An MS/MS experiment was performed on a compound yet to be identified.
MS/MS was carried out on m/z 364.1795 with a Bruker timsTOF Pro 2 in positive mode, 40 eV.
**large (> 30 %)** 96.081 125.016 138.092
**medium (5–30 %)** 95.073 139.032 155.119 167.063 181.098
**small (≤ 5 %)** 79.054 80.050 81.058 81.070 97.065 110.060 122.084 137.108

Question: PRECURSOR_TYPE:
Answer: [M+H]+
Question: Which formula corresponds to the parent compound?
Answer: C19H26ClN3O2
Question: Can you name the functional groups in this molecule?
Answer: urea, benzene ring, aryl chloride
Question: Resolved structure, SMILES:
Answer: Cc1noc(C)c1CC(C)NC(=O)NCC(C)(C)c1cccc(Cl)c1
